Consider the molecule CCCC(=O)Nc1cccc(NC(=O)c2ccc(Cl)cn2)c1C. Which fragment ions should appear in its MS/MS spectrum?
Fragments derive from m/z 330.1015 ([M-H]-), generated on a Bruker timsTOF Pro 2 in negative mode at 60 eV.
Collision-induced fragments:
#MZ  intensity  Annotation
119.062  3  C7H7N2-
131.038  10
146.048  8
147.057  100  C8H7N2O-
187.050  2  C10H7N2O2-
217.099  2  C12H13N2O2-
241.042  3
242.049  6  C13H9ClN3-
